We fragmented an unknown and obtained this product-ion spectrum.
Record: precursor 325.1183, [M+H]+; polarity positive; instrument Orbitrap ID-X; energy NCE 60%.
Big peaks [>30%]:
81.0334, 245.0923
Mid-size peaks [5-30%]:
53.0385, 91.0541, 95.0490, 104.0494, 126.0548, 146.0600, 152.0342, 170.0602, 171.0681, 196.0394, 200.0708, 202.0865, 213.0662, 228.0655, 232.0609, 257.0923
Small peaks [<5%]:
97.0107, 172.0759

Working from [M+H]+: M = 325.1183 - 1.0073 = 324.1110 Da.
There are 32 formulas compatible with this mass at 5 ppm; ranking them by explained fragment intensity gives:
C18H16N2O4 +0.1 ppm, 99%
C11H13FN8O3 +4.8 ppm, 98%
C12H17N6O3P +3.2 ppm, 96%
Assigned: C18H16N2O4; ppm error +0.1; rings + double bonds 12.
Which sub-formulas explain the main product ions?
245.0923 C13H13N2O3+, loss of C5H4O
213.0662 C12H9N2O2+, loss of C6H8O2
202.0865 C12H12NO2+, loss of C6H5NO2
170.0602 C11H8NO+, loss of C7H9NO3
81.0334 C5H5O+, loss of C13H12N2O3
Cleavage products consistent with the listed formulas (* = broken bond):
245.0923 *NC(=O)c1cn(-c2ccccc2)c(=O)cc1OC
213.0662 *NC(=O)c1cn(-c2ccccc2)c(=O)cc1*
202.0865 *c1cn(-c2ccccc2)c(=O)cc1OC
170.0602 *c1cc(=O)n(-c2ccccc2)cc1*
In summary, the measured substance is COc1cc(=O)n(-c2ccccc2)cc1C(=O)NCc1ccco1, of composition C18H16N2O4.
